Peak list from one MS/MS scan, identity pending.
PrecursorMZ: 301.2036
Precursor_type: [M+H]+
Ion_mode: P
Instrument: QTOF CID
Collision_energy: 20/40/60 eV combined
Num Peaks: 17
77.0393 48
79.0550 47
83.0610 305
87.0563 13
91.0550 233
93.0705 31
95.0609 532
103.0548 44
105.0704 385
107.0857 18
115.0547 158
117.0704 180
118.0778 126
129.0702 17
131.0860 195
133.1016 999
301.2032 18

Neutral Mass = 300.1950
Precursor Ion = C17H25N4O+
Fragments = 133.1016 C10H13+; 105.0704 C8H9+; 95.0609 C5H7N2+; 91.0550 C7H7+; 83.0610 C4H7N2+
Diagnostic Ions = 91.0550 = benzyl/tropylium; 77.0393 = phenyl
Formula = C17H24N4O
Rdbe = 8
Groups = urea; benzene ring; pyrazole
Smiles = Cc1cc(C)cc(C(C)NC(=O)N(C)Cc2cnn(C)c2)c1
